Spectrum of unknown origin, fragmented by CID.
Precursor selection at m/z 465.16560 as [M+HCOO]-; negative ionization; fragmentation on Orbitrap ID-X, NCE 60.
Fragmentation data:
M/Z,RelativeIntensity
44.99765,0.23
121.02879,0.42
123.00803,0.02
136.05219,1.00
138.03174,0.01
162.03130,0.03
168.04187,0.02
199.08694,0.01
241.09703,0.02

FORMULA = C24H24N2O5
SMILES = COc1ccc(CC(=O)Nc2ccc3c(c2)CN(C(=O)c2ccco2)CC3)cc1OC
